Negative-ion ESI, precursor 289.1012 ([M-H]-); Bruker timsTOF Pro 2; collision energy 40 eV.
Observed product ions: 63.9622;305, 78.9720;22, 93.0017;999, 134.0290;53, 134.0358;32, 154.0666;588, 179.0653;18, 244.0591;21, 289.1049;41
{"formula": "C15H18N2O2S", "smiles": "CCS(=O)(=O)NC(C)c1ccc(-c2cccnc2)cc1"}
